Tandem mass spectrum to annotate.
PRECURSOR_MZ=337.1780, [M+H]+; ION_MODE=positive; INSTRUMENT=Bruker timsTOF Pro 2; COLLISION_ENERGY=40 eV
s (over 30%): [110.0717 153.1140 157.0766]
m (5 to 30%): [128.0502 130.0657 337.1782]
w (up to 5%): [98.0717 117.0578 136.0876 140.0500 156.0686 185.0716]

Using [M+H]+, the arithmetic 337.1780 - 1.0073 gives 336.1707 Da for M.
Mass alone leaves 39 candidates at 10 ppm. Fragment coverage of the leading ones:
C15H21FN6O2 -0.8 ppm, 100%
C16H25N4O2P -2.3 ppm, 100%
C18H20N6O +2.6 ppm, 100%
C15H24N6OS -7.5 ppm, 100%
Rather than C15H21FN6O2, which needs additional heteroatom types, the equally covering C18H20N6O is selected (+2.6 ppm, RDBE 12).
Candidate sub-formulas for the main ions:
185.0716 C11H9N2O+, loss of C7H12N4
157.0766 C10H9N2+, loss of C8H12N4O
153.1140 C7H13N4+, loss of C11H8N2O
128.0502 C9H6N+, loss of C9H15N5O
110.0717 C5H8N3+, loss of C13H13N3O
98.0717 C4H8N3+, loss of C14H13N3O
Cleavage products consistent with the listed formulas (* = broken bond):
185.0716 *C(=O)Cc1cnn(-c2ccccc2)c1
157.0766 *Cc1cnn(-c2ccccc2)c1
153.1140 *N1CCn2c(CC)nnc2C1
98.0717 *c1nnc(CC)n1*
All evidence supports C18H20N6O with the connectivity CCc1nnc2n1CCN(C(=O)Cc1cnn(-c3ccccc3)c1)C2.
Positional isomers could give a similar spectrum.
